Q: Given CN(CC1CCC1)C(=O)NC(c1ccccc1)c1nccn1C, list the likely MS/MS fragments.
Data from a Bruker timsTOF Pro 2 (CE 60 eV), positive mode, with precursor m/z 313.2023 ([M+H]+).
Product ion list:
major, above 30% of base peak: 103.055; 130.066; 170.084 [C11H10N2+]; 171.092 [C11H11N2+]. moderate, 5-30%: 144.081; 155.061 [C10H7N2+]; 156.068 [C10H8N2+].
Ion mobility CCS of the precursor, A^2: 176.6
